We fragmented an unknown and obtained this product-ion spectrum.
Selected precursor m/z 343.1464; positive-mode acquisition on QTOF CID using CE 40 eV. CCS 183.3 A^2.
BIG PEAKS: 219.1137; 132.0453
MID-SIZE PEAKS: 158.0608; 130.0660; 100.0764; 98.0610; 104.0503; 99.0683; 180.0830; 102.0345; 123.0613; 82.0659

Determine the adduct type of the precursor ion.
[M+H]+
Determine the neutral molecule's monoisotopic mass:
342.1380
Composition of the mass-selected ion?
C19H20FN2O3+
Label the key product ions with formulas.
180.0830 C10H11FNO+; 123.0613 C8H8F+; 100.0764 C5H10NO+; 99.0683 C5H9NO+; 98.0610 C5H8NO+
How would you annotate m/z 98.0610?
C5H8NO+
What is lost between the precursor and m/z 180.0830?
C9H9NO2
Empirical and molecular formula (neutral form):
C19H19FN2O3
Calc. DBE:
11
Groups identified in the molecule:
alcohol; tertiary amine; nitrile; benzene ring; aryl fluoride
What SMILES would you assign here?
N#Cc1ccc(OCC(O)CN2CCOc3cccc(F)c3C2)cc1
